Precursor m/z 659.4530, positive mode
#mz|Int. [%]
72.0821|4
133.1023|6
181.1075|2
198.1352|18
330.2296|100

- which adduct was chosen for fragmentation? [2M+H]+
- So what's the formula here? C18H27N5O
- Determine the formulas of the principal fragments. 330.2296 C18H28N5O+, 198.1352 C8H16N5O+, 133.1023 C10H13+, 72.0821 C4H10N+
- Enter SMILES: Cc1cccc(C(C)(C)NC(=O)Nc2cnn(CCN(C)C)c2)c1
- Instrument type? Bruker timsTOF Pro 2
- CE: 20/40/60 eV combined
- CCS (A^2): 250.6
